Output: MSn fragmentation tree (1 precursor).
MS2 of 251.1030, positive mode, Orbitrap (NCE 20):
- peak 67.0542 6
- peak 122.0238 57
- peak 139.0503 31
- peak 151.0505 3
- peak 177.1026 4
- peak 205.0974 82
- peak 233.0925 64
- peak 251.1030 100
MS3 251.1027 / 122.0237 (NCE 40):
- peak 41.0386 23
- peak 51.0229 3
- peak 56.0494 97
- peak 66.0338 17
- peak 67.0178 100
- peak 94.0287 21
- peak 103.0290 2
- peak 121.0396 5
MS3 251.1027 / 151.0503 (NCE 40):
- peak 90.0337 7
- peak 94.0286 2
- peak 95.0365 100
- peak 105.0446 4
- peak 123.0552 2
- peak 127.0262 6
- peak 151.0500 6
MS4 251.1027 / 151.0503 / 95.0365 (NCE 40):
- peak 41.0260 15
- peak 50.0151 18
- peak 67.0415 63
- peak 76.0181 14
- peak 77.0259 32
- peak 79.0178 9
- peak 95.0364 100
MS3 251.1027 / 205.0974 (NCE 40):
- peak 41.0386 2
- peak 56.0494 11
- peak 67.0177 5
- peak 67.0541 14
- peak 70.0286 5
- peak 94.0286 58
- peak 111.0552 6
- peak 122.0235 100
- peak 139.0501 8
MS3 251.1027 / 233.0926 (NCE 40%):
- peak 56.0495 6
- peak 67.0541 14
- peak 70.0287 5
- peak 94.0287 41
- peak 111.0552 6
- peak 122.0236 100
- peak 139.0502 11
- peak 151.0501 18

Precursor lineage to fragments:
C12H15N2O4+, minus C6H11NO2 gives C6H4NO2+
C12H15N2O4+, minus C5H8O2 gives C7H7N2O2+, minus C2H2NO gives C5H5NO+
C12H15N2O4+, minus CH2O2 gives C11H13N2O2+
C12H15N2O4+, minus H2O gives C12H13N2O3+
ADDUCT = [M+H]+
FORMULA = C12H14N2O4
SMILES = O=C(NCC1(C(=O)O)CCC1)c1cc[nH]c(=O)c1
